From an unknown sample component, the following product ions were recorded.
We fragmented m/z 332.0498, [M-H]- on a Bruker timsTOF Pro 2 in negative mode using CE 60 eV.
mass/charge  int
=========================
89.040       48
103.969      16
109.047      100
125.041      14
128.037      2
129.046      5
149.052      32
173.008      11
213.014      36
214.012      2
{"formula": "C15H12FN3O3S", "smiles": "Cc1cc(F)cc(S(=O)(=O)Nc2nnc(-c3ccccc3)o2)c1"}
